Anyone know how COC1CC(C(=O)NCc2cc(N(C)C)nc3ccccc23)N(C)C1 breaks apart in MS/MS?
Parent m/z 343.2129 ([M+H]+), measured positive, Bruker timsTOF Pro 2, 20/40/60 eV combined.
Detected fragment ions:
- tall, >30%: 82.066 [C5H8N+] 114.092 [C6H12NO+] 200.118 [C12H14N3+] 343.214 [C19H27N4O2+]
- medium, 5-30%: 112.075 [C6H10NO+] 173.108 [C11H13N2+] 186.116 [C12H14N2+] 230.129 [C13H16N3O+]
- short, <5%: 171.091 [C11H11N2+] 172.100 [C11H12N2+] 184.086 [C11H10N3+] 185.097
